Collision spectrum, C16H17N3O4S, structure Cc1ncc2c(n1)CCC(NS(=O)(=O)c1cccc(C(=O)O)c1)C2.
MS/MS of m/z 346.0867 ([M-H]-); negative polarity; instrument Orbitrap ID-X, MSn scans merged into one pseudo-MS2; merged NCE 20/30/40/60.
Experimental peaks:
61.9705 231 NOS-
63.9624 200 O2S-
65.0396 24
77.9655 49 NO2S-
78.9733 395 HNO2S-
79.9811 179 H2NO2S-
92.0506 999 C6H6N-
93.0346 42 C6H5O-
93.0457 66 C5H5N2-
107.0615 46 C6H7N2-
135.0927 30 C8H11N2-
156.0125 773 C6H6NO2S-
162.1035 410 C9H12N3-
302.0962 31 C15H16N3O2S-
346.0861 40 C16H16N3O4S-
